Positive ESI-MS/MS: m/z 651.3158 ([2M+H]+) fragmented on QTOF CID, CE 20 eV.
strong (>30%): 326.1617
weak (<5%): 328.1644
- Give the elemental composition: C17H19N5O2
- Proposed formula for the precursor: C34H39N10O4+
